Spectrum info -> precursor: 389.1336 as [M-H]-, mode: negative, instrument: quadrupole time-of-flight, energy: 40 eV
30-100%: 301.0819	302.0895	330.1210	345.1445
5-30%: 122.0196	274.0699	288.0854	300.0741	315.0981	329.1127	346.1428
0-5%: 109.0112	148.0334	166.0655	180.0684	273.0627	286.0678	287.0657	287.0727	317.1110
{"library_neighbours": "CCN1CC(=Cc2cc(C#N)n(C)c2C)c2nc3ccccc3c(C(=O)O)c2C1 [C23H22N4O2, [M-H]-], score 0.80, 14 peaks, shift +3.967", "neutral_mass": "390.1402", "formula": "C23H22N2O2S", "precursor_ion": "C23H21N2O2S-", "fragments": "345.1445 C22H21N2S-; 330.1210 C21H18N2S-; 301.0819 C19H13N2S-", "smiles": "CCN1CC(=Cc2ccc(SC)cc2)c2nc3ccccc3c(C(=O)O)c2C1", "name": "2-ethyl-4-{[4-(methylsulfanyl)phenyl]methylidene}-1H,2H,3H,4H-benzo[b]1,6-naphthyridine-10-carboxylic acid"}
